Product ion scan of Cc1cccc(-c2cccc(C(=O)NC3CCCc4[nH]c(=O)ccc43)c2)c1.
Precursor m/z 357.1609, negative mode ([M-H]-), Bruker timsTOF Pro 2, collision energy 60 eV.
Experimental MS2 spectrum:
131.0372 (61), 144.0445 (100), 146.0627 (43)
CCS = 201.0
